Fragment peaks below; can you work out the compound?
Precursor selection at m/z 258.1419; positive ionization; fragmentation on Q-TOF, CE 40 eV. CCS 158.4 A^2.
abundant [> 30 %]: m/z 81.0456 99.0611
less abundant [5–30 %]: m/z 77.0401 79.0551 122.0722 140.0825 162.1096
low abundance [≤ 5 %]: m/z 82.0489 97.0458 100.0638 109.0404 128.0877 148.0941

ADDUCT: [M+H]+
FORMULA: C12H17F2N3O
SMILES: CN(C(=O)Cn1cccn1)C1CCC(F)(F)CC1
NAME: N-(4,4-difluorocyclohexyl)-N-methyl-2-(1H-pyrazol-1-yl)acetamide
